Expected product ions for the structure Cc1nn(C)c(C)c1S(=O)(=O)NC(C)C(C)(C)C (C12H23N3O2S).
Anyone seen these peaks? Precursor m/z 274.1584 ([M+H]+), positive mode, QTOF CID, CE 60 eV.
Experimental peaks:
+++ [over 30%]: m/z 109.0763 [C6H9N2+]
++ [5 to 30%]: m/z 95.0605 [C5H7N2+], 111.0919 [C6H11N2+], 82.0650 [C5H8N+]
+ [up to 5%]: m/z 125.0717, 70.0649, 68.0493, 94.0647 [C6H8N+], 80.0496 [C5H6N+]
CCS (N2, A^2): 164.5
